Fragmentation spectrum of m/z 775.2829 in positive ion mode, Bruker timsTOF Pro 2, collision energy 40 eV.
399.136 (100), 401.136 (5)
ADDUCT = [2M+Na]+
NEUTRAL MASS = 376.1466
FORMULA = C19H22ClFN4O
